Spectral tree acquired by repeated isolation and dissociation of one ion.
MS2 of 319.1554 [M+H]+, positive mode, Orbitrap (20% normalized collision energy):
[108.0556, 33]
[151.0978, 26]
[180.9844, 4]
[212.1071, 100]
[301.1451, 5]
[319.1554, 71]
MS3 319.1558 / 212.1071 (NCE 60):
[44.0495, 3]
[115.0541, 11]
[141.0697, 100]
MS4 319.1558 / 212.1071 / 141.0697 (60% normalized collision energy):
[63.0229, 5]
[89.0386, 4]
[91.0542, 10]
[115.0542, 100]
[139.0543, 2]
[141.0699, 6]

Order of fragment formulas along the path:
C19H19N4O+, minus C5H5N3 gives C14H14NO+, minus C3H5NO gives C11H9+
FORMULA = C19H18N4O
SMILES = O=C(Cc1cccc2ccccc12)NCCn1ccn2nccc12
